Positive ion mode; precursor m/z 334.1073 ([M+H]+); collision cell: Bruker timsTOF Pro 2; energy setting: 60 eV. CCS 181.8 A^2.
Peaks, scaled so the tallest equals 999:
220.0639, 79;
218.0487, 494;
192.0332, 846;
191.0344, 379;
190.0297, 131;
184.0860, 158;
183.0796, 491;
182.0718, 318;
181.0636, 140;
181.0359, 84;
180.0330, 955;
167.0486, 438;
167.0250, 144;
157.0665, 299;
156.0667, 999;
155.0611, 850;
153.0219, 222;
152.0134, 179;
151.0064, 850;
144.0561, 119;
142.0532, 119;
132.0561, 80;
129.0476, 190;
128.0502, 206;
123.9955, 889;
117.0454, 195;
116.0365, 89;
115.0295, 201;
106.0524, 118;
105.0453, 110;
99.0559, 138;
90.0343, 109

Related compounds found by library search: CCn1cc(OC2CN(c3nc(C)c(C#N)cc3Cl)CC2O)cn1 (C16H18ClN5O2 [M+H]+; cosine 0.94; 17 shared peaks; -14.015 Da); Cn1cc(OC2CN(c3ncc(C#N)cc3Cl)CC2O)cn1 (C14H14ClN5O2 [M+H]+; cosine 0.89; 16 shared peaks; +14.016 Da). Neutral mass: 333.0993. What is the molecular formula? C15H16ClN5O2. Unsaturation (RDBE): 10. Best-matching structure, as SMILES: Cc1nc(N2CC(O)C(Oc3cnn(C)c3)C2)c(Cl)cc1C#N.
